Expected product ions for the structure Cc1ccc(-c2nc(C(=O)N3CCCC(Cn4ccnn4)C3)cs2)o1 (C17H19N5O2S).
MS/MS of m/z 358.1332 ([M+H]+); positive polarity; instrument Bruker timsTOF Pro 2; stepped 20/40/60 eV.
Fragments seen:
strong (>30%): 192.0117 [C9H6NO2S+] 120.0447
medium (5-30%): 358.1338 [C17H20N5O2S+] 289.1010 [C15H17N2O2S+] 330.1276 164.0168 [C8H6NOS+] 233.0382 [C11H9N2O2S+] 210.0224
